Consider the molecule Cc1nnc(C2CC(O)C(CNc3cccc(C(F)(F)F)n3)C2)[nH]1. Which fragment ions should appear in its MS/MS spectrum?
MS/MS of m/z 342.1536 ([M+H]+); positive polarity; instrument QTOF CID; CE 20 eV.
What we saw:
mz,intensity,formula
150.103,10,C8H12N3+
162.103,100,
175.048,10,C7H6F3N2+
324.143,42,C15H17F3N5+
342.154,24,C15H19F3N5O+
